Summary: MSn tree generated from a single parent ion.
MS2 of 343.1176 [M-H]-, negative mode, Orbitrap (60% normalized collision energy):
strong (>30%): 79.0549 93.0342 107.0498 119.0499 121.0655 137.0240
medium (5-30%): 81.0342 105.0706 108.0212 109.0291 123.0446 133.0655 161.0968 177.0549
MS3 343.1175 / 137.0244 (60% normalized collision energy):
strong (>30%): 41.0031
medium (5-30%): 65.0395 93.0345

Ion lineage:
C19H19O6-, minus C12H14O3 gives C7H5O3-
Chemical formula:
C19H20O6
Which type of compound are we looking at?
Gamma butyrolactones
2D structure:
c1occc1C1CC2(C(=O)O1)C(C)CC1(O)OC(=O)C3=C1C2CCC3
